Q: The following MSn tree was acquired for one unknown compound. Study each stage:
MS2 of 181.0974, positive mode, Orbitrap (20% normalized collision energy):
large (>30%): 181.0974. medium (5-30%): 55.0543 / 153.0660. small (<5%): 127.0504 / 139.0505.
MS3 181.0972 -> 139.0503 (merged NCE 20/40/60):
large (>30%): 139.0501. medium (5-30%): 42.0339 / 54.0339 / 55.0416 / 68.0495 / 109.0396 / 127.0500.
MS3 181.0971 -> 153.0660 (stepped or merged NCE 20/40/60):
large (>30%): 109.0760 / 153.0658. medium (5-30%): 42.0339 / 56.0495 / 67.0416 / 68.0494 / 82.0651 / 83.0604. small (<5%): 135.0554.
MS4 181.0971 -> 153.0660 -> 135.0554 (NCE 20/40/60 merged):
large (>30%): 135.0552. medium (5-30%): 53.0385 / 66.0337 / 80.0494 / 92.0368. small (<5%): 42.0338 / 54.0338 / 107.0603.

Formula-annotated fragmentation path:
C9H13N2O2+ -(C3H6)-> C6H7N2O2+
C9H13N2O2+ -(C2H4)-> C7H9N2O2+ -(H2O)-> C7H7N2O+
ADDUCT	[M+H]+
FORMULA	C9H12N2O2
SMILES	Cn1ncc(C2CCC2)c1C(=O)O
NAME	4-cyclobutyl-1-methyl-1H-pyrazole-5-carboxylic acid
